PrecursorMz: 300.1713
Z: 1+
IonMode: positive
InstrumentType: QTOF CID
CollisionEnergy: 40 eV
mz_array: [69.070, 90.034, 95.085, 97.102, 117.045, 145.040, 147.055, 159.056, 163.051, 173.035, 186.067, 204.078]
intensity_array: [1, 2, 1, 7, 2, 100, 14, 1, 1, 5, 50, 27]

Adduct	[M+H]+
Fragments	204.078 C10H10N3O2+; 186.067 C10H8N3O+; 147.055 C8H7N2O+; 145.040 C8H5N2O+; 97.102 C7H13+
Formula	C17H21N3O2
Groups	amide, benzene ring, pyrimidine
Smiles	CN(CC1CCCCC1)C(=O)c1nc2ccccc2c(=O)[nH]1
